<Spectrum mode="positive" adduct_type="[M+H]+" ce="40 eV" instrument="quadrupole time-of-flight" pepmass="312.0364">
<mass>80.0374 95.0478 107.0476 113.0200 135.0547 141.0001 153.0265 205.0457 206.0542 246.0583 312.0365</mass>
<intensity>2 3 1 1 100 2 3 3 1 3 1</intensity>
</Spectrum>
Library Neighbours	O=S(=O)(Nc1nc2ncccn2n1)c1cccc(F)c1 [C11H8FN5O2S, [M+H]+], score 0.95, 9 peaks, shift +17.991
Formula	C11H7F2N5O2S
Smiles	N(c1nc2ncccn2n1)S(=O)(=O)c1cc(F)cc(F)c1
